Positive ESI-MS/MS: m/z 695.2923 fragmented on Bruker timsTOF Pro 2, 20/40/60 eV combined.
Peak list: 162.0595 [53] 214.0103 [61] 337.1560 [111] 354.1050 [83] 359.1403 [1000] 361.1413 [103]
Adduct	[2M+Na]+
Formula	C17H24N2O3S
Smiles	CS(=O)(=O)N1CCCCC1C(=O)N1CCC(c2ccccc2)C1
